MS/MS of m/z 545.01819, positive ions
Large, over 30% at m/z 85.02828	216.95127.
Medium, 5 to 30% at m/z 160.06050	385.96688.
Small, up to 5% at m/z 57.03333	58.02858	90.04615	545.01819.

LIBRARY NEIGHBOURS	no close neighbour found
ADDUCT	[M+H]+
FORMULA	C18H18ClIN6O4
GROUPS	amide, alcohol, benzene ring, imidazole, pyrimidine, aryl chloride
SMILES	CNC(=O)C1OC(n2cnc3c(NCc4cccc(I)c4)nc(Cl)nc32)C(O)C1O
NAME	2-Cl-IB-Meca
INSTRUMENT	Orbitrap ID-X
COLLISION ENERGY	merged NCE 20/30/60
